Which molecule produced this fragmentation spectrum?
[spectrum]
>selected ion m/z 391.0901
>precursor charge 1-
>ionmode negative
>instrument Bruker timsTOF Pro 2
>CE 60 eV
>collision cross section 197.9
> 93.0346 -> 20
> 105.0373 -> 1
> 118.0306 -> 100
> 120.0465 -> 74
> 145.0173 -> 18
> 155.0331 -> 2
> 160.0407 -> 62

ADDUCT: [M-H]-
NEUTRAL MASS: 392.0984
PRECURSOR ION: C19H14F3N2O4-
FRAGMENTS: 160.0407 C9H6NO2-; 145.0173 C8H3NO2-; 93.0346 C6H5O-
FORMULA: C19H15F3N2O4
RDBE: 12
GROUPS: amide, imide, benzene ring, trifluoromethyl
SMILES: CN1C(=O)c2ccc(C(=O)NCc3ccc(OCC(F)(F)F)cc3)cc2C1=O
